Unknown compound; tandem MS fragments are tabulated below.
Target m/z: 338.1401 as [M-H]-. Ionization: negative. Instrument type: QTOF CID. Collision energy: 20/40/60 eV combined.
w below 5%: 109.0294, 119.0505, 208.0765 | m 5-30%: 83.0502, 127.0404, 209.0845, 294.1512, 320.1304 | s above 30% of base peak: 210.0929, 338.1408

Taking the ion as [M-H]-, the neutral mass is 338.1401 + 1.0073 = 339.1474 Da.
Accurate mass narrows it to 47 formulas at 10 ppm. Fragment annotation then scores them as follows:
C20H21NO4 +0.9 ppm, 99%
C10H19F2N7O4 +2.1 ppm, 97%
C12H25N3O6S +2.9 ppm, 98%
C20H21NO4 was retained as the molecular formula: +0.9 ppm, RDBE 11, best fragment agreement.
Explaining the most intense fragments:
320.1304 C20H18NO3-, loss of water (H2O)
294.1512 C19H20NO2-, loss of carbon dioxide (CO2)
210.0929 C14H12NO-, loss of C6H8O3
127.0404 C6H7O3-, loss of C14H13NO
83.0502 C5H7O-, loss of C15H13NO3
The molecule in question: 3-{[3-(2,3-dihydro-1-benzofuran-5-yl)phenyl]carbamoyl}-2,2-dimethylpropanoic acid (C20H21NO4), SMILES c12cc(-c3cccc(NC(=O)CC(C)(C)C(=O)O)c3)ccc1OCC2.
